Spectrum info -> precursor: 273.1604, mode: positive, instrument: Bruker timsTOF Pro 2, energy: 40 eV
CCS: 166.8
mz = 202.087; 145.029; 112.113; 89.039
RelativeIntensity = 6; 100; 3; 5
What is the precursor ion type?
[M+H]+
Neutral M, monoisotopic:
272.1525
Looking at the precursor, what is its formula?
C16H21N2O2+
Peak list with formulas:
202.087 C12H12NO2+, 145.029 C9H5O2+, 89.039 C7H5+
How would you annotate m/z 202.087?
C12H12NO2+
Neutral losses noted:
C4H9N (pyrrolidine) to 202.087
Which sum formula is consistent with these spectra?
C16H20N2O2
Hydrogen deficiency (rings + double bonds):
8
Which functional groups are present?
amide; tertiary amine; benzene ring; pyrrolidine; furan
Structure, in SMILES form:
CC(CNC(=O)c1cc2ccccc2o1)N1CCCC1
